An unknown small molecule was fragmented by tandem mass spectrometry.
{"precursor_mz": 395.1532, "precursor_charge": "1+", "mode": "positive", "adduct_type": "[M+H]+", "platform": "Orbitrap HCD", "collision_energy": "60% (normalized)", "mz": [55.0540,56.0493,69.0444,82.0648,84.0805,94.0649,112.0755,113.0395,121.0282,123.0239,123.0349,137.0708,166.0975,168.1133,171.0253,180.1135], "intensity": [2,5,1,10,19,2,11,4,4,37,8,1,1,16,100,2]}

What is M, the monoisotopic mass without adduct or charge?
394.1453
Suggest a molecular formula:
C18H20F2N4O4
Structure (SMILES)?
Cc1noc(C2CCN(C(=O)CNC(=O)c3ccccc3OC(F)F)CC2)n1
Which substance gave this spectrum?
2-(difluoromethoxy)-N-{2-[4-(3-methyl-1,2,4-oxadiazol-5-yl)piperidin-1-yl]-2-oxoethyl}benzamide
